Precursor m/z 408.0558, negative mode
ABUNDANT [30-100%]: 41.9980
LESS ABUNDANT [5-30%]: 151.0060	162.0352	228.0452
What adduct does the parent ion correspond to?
[M-H]-
Top-ranked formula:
C21H13ClFN3O3
Which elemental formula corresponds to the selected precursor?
C21H12ClFN3O3-
Double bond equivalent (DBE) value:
16
Structure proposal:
O=C(Cn1cccc(-c2nc(-c3ccccc3Cl)no2)c1=O)c1ccc(F)cc1
Which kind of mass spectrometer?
Orbitrap ID-X
Collision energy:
45% (normalized)
